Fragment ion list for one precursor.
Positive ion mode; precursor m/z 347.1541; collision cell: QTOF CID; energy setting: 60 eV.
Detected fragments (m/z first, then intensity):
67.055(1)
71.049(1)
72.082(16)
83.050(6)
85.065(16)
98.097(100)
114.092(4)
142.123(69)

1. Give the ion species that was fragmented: [M+H]+
2. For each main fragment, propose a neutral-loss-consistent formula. 142.123 C8H16NO+, 98.097 C6H12N+, 85.065 C5H9O+
3. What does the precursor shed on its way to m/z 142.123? C9H7N3OS
4. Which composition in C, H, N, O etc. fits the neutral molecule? C17H22N4O2S
5. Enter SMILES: CCN(Cc1nnc(C(=O)Nc2ccccc2)s1)CC1CCCO1
